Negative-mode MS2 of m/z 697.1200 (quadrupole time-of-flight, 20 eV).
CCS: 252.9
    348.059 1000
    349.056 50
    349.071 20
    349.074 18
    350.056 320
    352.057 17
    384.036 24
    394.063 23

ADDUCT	[2M-H]-
FORMULA	C16H16ClN3O2S
RDBE	10
